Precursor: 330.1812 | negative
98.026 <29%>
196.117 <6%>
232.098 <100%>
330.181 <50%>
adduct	[M-H]-
neutral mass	331.1896
formula	C18H25N3O3
fragments	232.098 C13H14NO3-; 98.026 C4H4NO2-
smiles	COc1ccc(CNC(=O)C2CC(=O)N(C3CN(C)C3)C2)c(C)c1
instrument	Bruker timsTOF Pro 2
collision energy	stepped 20/40 eV
ccs	189.4
